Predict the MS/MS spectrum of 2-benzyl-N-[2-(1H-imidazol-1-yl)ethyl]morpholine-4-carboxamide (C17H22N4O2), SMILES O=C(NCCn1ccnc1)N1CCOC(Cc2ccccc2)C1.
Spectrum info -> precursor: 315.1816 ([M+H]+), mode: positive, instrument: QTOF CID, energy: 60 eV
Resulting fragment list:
m/z 70.0302=60 | 91.0552=1000 | 99.0572=136 | 113.0717=179 | 115.0550=451 | 117.0706=494 | 125.0715=20 | 139.0874=35 | 247.1448=36.
CCS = 171.4
